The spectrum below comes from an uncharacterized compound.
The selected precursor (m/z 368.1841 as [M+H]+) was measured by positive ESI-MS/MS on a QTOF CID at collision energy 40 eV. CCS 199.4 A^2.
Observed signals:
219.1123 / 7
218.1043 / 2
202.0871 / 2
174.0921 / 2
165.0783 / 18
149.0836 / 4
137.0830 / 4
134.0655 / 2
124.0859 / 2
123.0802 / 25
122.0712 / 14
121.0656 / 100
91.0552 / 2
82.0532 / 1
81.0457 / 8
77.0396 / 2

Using [M+H]+, the arithmetic 368.1841 - 1.0073 gives 367.1768 Da for M.
Mass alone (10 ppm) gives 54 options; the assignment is C18H21N7O2, error +3.1 ppm, RDBE 12.
Interpreting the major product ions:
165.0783 C7H9N4O+, loss of C11H13N3O
137.0830 C6H9N4+, loss of C12H13N3O2
123.0802 C8H11O+, loss of C10H11N7O
121.0656 C8H9O+, loss of C10H13N7O; methoxybenzyl
81.0457 C4H5N2+, loss of C14H17N5O2
Which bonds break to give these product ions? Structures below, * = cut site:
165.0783 *C(=O)NCc1cnc(C)nc1N
137.0830 *NCc1cnc(C)nc1N
123.0802 *Cc1ccc(OC)cc1
121.0656 *Cc1ccc(OC)cc1
Hence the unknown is COc1ccc(Cn2nnc(C(=O)NCc3cnc(C)nc3N)c2C)cc1, corresponding to C18H21N7O2.
